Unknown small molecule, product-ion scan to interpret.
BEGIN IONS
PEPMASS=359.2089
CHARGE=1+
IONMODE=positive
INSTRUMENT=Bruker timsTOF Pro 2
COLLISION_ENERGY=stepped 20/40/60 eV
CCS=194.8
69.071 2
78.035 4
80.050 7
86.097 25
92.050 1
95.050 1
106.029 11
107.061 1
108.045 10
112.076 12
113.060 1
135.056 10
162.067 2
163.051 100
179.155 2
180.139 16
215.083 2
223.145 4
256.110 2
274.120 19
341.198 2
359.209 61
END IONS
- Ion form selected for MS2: [M+H]+
- What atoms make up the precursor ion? C19H27N4O3+
- Main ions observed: 274.120 C14H16N3O3+; 180.139 C11H18NO+; 163.051 C8H7N2O2+; 135.056 C7H7N2O+; 112.076 C6H10NO+; 108.045 C6H6NO+; 106.029 C6H4NO+; 86.097 C5H12N+
- Give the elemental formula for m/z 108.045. C6H6NO+
- Molecular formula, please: C19H26N4O3
- Annotation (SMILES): CNC(=O)c1ccc(C(=O)NC2CCC(C(=O)N3CCCCC3)C2)cn1
